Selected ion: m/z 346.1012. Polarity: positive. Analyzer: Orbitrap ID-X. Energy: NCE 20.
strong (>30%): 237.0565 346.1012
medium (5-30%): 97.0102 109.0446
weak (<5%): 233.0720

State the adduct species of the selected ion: [M+H]+. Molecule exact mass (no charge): 345.0947. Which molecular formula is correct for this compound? C17H16FN3O2S. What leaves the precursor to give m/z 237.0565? C7H6F. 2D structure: Cc1cnc2c(c1SCc1ccccc1F)c(=O)n(C)c(=O)n2C.
